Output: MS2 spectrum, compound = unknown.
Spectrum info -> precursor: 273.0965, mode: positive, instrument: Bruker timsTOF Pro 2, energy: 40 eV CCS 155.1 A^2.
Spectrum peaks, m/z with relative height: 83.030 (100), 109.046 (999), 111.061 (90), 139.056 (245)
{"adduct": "[M+H]+", "neutral_mass": "272.0885", "precursor_ion": "C11H12F3N4O+", "fragments": "139.056 C8H8FO+", "formula": "C11H11F3N4O", "rdbe": "7", "groups": "methoxy, benzene ring, aryl fluoride", "smiles": "COc1ccc(F)cc1CNc1nnc(C(F)F)[nH]1", "name": "5-(difluoromethyl)-N-[(5-fluoro-2-methoxyphenyl)methyl]-4H-1,2,4-triazol-3-amine"}
